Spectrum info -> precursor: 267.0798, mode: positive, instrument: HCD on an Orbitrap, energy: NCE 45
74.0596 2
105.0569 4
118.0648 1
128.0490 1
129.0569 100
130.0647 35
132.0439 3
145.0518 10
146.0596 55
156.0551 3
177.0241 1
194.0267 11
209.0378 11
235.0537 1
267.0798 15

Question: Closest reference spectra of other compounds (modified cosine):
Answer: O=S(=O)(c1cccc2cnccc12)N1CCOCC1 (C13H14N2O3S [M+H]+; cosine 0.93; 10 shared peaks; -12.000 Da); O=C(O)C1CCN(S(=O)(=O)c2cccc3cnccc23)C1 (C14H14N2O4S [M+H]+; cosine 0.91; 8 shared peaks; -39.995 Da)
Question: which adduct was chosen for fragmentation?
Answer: [M+H]+
Question: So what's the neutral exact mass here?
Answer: 266.0725
Question: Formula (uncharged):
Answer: C12H14N2O3S
Question: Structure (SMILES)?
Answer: COCCNS(=O)(=O)c1cccc2cnccc12
Question: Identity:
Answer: N-(2-methoxyethyl)isoquinoline-5-sulfonamide
